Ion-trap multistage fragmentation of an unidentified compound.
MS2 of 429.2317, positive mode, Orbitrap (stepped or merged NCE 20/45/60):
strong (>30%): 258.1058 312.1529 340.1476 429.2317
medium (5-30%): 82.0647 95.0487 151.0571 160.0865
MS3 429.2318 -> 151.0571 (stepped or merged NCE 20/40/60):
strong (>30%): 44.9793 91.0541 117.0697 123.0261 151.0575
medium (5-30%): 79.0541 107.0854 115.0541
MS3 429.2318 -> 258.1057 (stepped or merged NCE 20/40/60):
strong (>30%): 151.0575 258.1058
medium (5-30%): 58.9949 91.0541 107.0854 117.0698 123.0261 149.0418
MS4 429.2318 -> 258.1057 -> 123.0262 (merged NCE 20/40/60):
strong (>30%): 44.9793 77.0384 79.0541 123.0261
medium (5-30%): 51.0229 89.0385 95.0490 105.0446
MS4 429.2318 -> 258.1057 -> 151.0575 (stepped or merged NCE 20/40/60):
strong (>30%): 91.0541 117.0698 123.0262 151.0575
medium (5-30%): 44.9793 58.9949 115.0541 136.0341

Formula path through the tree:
C23H33N4O2S+ -(C14H22N4O2)-> C9H11S+
C23H33N4O2S+ -(C9H17NO2)-> C14H16N3S+ -(C5H5N3)-> C9H11S+
{"adduct": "[M+H]+", "formula": "C23H32N4O2S", "smiles": "COCCCNC(=O)C1CCN(c2ccc(Sc3ccc(C(C)C)cc3)nn2)CC1", "name": "N-(3-METHOXYPROPYL)-1-(6-{[4-(PROPAN-2-YL)PHENYL]SULFANYL}PYRIDAZIN-3-YL)PIPERIDINE-4-CARBOXAMIDE"}
